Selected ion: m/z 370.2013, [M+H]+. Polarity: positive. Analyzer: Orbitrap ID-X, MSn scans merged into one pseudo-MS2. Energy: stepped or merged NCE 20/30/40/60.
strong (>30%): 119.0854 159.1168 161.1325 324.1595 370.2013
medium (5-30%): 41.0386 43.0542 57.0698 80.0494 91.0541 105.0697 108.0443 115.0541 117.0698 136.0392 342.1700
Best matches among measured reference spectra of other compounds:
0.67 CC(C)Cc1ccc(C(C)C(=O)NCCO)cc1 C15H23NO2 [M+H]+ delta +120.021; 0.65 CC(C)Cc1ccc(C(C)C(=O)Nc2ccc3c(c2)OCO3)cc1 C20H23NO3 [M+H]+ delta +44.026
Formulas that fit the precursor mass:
C22H27NO4 (0.0 ppm), C15H27N7O2S (-1.8 ppm), C15H33ClN3O3P (-2.1 ppm), C16H28N5O3P (+2.8 ppm), C13H26F3N7S (+4.8 ppm); 23 CHNOPSFCl formulas within 5 ppm
Which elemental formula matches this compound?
C22H27NO4
Fragmentation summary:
324.1595 C20H22NO3+, 161.1325 C12H17+, 159.1168 C12H15+
Characteristic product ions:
91.0541 = benzyl/tropylium, 57.0698 = butyl cation
Count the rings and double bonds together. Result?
10
Q: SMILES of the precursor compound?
CCOC(=O)c1cc(NC(=O)C(C)c2ccc(CC(C)C)cc2)ccc1O
Molecule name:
ethyl 2-hydroxy-5-{[2-(4-isobutylphenyl)propanoyl]amino}benzoate
